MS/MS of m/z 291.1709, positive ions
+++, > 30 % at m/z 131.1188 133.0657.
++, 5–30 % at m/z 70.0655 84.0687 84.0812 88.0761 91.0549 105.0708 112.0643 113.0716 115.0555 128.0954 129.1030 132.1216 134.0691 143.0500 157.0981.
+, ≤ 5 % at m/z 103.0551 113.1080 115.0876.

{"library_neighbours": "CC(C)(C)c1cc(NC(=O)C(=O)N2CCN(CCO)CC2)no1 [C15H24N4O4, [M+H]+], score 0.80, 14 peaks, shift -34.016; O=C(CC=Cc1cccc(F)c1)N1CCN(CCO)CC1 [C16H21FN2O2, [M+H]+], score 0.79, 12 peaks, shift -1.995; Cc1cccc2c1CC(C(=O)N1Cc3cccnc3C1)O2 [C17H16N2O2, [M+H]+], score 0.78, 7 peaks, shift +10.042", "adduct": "[M+H]+", "candidate_formulas": "C16H22N2O3 (+2.0 ppm), C15H27ClO3 (-4.3 ppm), C11H23ClN6O (+5.0 ppm), C9H19FN8O2 (+7.3 ppm); 14 CHNOPSFCl formulas within 10 ppm", "formula": "C16H22N2O3", "fragments": "157.0981 C7H13N2O2+, 133.0657 C9H9O+, 131.1188 C6H15N2O+, 129.1030 C6H13N2O+, 115.0555 C9H7+, 105.0708 C8H9+, 88.0761 C4H10NO+, 70.0655 C4H8N+", "groups": "amide, alcohol, tertiary amine, benzene ring, piperazine", "name": "2-[4-(2-hydroxyethyl)piperazine-1-carbonyl]-2,3-dihydro-1H-inden-2-ol", "smiles": "O=C(N1CCN(CCO)CC1)C1(O)Cc2ccccc2C1", "instrument": "Bruker timsTOF Pro 2", "collision_energy": "40 eV", "ccs": "174.4"}
